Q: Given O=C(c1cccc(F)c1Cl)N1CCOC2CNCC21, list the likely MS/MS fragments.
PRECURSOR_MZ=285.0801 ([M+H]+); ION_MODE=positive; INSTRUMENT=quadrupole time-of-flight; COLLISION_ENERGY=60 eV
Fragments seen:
128.991   1.00
156.989   0.47
108.985   0.27
74.015   0.06
94.021   0.04
93.014   0.04
CCS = 159.9
